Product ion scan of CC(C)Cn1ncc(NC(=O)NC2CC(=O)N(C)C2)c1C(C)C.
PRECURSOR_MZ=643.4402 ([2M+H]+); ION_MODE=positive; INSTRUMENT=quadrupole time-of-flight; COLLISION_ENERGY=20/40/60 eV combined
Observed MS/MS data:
Intense, >30%: m/z 322.2241
Moderate, 5-30%: m/z 98.0607	208.1450	225.1715
Faint, <5%: m/z 182.1666	183.1248
